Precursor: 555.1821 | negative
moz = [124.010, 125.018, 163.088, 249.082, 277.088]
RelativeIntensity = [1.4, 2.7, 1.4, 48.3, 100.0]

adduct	[2M-H]-
formula	C11H14N6OS
precursor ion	C22H27N12O2S2-
fragments	277.088 C11H13N6OS-
smiles	CC(C(=O)NCc1nc(-c2nn[nH]n2)cs1)C1CC1
instrument	Bruker timsTOF Pro 2
collision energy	20/40/60 eV combined
ccs	231.4
